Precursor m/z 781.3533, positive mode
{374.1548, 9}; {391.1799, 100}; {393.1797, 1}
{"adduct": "[2M+H]+", "formula": "C19H26N4O3S", "fragments": "391.1799 C19H27N4O3S+", "instrument": "Bruker timsTOF Pro 2", "collision_energy": "40 eV", "ccs": "274.2"}
